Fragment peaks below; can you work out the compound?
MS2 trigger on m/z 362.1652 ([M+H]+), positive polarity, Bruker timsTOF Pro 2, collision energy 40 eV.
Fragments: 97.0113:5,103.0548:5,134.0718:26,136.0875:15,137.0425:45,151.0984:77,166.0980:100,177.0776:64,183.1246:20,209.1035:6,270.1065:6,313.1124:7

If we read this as [M+H]+, the neutral should be 362.1652 - 1.0073 = 361.1579 Da.
67 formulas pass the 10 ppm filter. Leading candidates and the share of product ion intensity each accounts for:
C14H24FN5O3S -1.3 ppm, 96%
C17H23N5O2S +1.9 ppm, 100%
C12H18F3N9O -2.0 ppm, 83%
C12H24ClN9S +4.2 ppm, 91%
C14H21F2N5O4 +4.9 ppm, 85%
Final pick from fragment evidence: C17H23N5O2S, at +1.9 ppm, RDBE 9.
Consistent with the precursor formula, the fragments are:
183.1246 C8H15N4O+, loss of C9H9NOS
177.0776 C8H9N4O+, loss of C9H15NOS
166.0980 C8H12N3O+, loss of C9H12N2OS
151.0984 C7H11N4+, loss of C10H13NO2S
137.0425 C8H9S+, loss of C9H15N5O2
136.0875 C7H10N3+, loss of C10H14N2O2S
134.0718 C7H8N3+, loss of C10H16N2O2S
Substructure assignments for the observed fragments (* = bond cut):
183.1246 *NC1CCCn2nc(COC)nc21
177.0776 *Cc1nc2n(n1)CCCC2NC(*)=O
166.0980 *C1CCCn2nc(COC)nc21
151.0984 *Cc1nc2n(n1)CCCC2N*
The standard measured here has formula C17H23N5O2S and structure COCc1nc2n(n1)CCCC2NC(=O)N1CCCC1c1cccs1.
